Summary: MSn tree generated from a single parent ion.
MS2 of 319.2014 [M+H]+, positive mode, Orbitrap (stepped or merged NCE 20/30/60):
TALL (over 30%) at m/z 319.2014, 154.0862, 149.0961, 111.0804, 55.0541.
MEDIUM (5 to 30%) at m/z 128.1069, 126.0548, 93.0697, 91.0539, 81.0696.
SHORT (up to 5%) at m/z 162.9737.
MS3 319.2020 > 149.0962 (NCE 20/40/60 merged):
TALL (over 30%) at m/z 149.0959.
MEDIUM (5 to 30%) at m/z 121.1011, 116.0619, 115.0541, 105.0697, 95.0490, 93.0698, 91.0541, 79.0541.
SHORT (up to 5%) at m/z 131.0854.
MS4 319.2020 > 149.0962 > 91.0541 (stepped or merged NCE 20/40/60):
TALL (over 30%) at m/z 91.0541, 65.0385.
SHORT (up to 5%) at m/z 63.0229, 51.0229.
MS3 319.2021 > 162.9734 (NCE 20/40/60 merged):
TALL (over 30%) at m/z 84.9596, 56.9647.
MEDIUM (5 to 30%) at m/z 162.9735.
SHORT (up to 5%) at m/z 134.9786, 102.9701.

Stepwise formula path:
C18H27N2O3+ -(C8H14N2O2)-> C10H13O+ -(C3H6O)-> C7H7+
Formula	C18H26N2O3
Smiles	Cc1cc(CCNC(=O)N2CCC3(CCOC3)C2)cc(C)c1O
